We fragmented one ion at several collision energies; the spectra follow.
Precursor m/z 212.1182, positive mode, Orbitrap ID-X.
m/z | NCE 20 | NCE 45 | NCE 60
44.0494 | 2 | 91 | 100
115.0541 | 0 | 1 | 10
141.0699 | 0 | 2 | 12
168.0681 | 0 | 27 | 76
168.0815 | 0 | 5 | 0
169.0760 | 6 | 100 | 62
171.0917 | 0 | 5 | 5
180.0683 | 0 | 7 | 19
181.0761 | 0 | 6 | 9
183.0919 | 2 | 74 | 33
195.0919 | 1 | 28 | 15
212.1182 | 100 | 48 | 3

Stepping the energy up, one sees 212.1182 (C13H14N3+) lose its lead to 44.0494 (C2H6N+).
How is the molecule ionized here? [M+H]+
Predicted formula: C13H13N3
Write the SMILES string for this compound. c1cnc2cc3c(cc2n1)C1CNCC3C1
Best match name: Varenicline
